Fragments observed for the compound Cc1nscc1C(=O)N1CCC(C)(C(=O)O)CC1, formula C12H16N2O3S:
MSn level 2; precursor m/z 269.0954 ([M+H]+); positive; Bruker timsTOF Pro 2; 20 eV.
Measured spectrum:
126.000	100 (C5H4NOS+)
126.009	26
126.012	28
223.090	67 (C11H15N2OS+)
269.095	44 (C12H17N2O3S+)
